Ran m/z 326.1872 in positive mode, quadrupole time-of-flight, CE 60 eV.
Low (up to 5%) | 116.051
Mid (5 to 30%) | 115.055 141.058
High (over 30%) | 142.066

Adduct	[M+H]+
Formula	C19H23N3O2
Smiles	CNC(=O)CC1CCN(C(=O)Cc2cccc3cccnc23)CC1
